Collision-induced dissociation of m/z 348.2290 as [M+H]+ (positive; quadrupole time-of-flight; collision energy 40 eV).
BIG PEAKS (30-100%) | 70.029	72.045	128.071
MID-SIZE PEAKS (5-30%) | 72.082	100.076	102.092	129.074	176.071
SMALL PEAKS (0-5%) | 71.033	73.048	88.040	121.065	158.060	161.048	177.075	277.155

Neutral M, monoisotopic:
347.2209
Elemental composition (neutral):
C19H29N3O3
Annotated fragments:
128.071 C6H10NO2+; 72.045 C3H6NO+; 70.029 C3H4NO+
Which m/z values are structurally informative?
100.076 = methylene-morpholinium
Molecular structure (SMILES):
N(CC(c1ccccc1OC)N1CCCC1)C(=O)N1CCOCC1C
